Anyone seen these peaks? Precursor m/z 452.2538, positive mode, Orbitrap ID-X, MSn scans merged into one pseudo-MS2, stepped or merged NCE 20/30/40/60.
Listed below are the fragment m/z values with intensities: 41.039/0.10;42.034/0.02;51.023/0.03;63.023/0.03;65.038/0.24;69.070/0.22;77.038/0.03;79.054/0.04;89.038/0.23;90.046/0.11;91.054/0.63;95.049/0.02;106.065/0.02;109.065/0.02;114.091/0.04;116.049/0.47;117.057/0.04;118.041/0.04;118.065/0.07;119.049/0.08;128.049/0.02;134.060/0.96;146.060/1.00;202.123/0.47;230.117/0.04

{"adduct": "[M+H]+", "neutral_mass": "451.2471", "candidate_formulas": "C16H31F2N9O4 (-0.4 ppm), C20H34N7O3P (+1.0 ppm), C26H33N3O4 (-1.3 ppm); 49 CHNOPSFCl formulas within 5 ppm", "formula": "C26H33N3O4", "diagnostic_ions": "91.054 = benzyl/tropylium", "smiles": "CCC(C)C(C(=O)Nc1cccc(OCCN2CCOCC2)c1)N1Cc2ccccc2C1=O"}
